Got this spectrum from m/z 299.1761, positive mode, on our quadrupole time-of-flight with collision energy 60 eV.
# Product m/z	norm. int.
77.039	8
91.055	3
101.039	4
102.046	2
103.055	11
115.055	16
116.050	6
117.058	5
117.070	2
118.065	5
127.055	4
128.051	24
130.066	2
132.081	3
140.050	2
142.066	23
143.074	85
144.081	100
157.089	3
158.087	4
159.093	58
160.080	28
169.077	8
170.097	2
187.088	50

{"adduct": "[M+H]+", "formula": "C18H22N2O2", "precursor_ion": "C18H23N2O2+", "fragments": "159.093 C10H11N2+; 144.081 C10H10N+; 143.074 C10H9N+", "diagnostic_ions": "77.039 = phenyl", "smiles": "Cc1cc(C(=O)NC2CCCC2(C)CO)c2ccccc2n1", "name": "N-[2-(hydroxymethyl)-2-methylcyclopentyl]-2-methylquinoline-4-carboxamide"}
